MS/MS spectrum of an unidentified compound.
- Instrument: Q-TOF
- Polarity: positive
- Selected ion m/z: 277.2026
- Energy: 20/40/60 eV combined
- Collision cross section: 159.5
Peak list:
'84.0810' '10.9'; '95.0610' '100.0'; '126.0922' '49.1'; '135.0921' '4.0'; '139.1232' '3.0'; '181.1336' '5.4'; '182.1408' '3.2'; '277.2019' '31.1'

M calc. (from [M+H]+): 277.2026 - 1.0073 = 276.1953 Da
Even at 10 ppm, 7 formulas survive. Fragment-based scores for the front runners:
C15H24N4O +1.1 ppm, 100%
C12H25FN4O2 -3.0 ppm, 95%
C13H29N2O2P -4.9 ppm, 38%
C8H21FN10 +6.7 ppm, 67%
The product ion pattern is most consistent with C15H24N4O (mass error +1.1 ppm, RDBE 6).
Can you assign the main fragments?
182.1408 C10H18N2O+, loss of C5H7N2
181.1336 C10H17N2O+, loss of C5H8N2
135.0921 C8H11N2+, loss of C7H14N2O
126.0922 C7H12NO+, loss of C8H13N3
95.0610 C5H7N2+, loss of C10H18N2O
84.0810 C5H10N+, loss of C10H15N3O
Annotation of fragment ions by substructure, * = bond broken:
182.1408 *N1CCCC1CN(C(C)=O)C1CC1
181.1336 *N1CCCC1CN(C(C)=O)C1CC1
135.0921 *N1CCCC1CN(*)C1CC1
126.0922 *C(*)CN(C(C)=O)C1CC1
Note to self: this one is CC(=O)N(CC1CCCN1Cc1ccnn1C)C1CC1, C15H24N4O.
